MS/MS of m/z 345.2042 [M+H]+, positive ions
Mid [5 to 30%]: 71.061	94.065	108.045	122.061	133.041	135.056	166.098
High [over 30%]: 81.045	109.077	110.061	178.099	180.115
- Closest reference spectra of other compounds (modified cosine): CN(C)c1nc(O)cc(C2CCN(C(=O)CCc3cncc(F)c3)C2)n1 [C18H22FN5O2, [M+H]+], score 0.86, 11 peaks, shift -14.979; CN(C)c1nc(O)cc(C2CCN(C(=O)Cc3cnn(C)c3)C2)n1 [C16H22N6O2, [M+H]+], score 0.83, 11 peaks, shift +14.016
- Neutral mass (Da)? 344.1961
- Possible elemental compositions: C16H28F4O3 (-1.6 ppm), C17H24N6O2 (+2.5 ppm), C15H23F3N6 (+9.6 ppm); 38 CHNOPSFCl formulas within 10 ppm
- Which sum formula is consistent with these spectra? C17H24N6O2
- Groups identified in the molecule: amide; pyrrolidine; pyrazole; pyrimidine
- Compound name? 1-{3-[2-(dimethylamino)-6-hydroxypyrimidin-4-yl]pyrrolidin-1-yl}-2-(1-ethyl-1H-pyrazol-4-yl)ethan-1-one
- Molecular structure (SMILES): CCn1cc(CC(=O)N2CCC(c3cc(O)nc(N(C)C)n3)C2)cn1
- Which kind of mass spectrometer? Bruker timsTOF Pro 2
- Collision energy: 60 eV
- CCS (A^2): 175.6
